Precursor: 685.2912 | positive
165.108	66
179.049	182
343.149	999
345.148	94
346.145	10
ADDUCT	[2M+H]+
NEUTRAL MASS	342.1413
FORMULA	C16H23FN2O3S
SMILES	CC(C)(C)C(NC(=O)CN1CCCS1(=O)=O)c1ccc(F)cc1
INSTRUMENT	Bruker timsTOF Pro 2
COLLISION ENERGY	20 eV
CCS	244.2
